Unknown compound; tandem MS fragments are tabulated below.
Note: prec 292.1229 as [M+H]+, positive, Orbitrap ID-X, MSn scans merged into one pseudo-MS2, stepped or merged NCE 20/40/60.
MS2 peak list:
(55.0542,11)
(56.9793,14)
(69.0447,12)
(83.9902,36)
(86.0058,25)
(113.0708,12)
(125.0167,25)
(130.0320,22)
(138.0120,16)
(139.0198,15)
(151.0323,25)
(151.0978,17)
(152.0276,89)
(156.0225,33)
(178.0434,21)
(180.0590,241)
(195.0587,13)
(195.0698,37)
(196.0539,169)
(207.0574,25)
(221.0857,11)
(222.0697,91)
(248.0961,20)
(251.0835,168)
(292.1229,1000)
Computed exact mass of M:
291.1154
Elemental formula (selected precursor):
C13H18N5OS+
Loss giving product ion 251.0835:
C3H5
Determine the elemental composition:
C13H17N5OS
Equivalents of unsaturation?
8
Which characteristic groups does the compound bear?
morpholine, thiazole
2D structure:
c1sc(N2CCOCC2)nc1-c1nnc2n1CCCC2
